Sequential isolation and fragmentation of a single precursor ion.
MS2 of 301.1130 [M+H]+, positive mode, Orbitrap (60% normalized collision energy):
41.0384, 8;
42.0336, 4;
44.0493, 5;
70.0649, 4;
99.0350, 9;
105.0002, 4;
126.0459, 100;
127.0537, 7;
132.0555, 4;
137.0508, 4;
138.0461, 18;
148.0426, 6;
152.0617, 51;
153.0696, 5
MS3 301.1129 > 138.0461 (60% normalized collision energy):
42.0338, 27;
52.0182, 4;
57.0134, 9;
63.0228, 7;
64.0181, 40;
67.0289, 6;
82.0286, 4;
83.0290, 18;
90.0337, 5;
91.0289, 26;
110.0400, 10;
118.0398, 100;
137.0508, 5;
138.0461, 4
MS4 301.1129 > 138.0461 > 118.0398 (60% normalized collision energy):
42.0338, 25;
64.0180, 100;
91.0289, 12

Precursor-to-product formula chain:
C12H18FN4O2S+ -(C6H13NO2S)-> C6H5FN3+ -(FH)-> C6H4N3+
Question: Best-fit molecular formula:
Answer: C12H17FN4O2S
Question: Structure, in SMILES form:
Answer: CN(CC1CN(c2ncncc2F)C1)S(=O)(=O)C1CC1
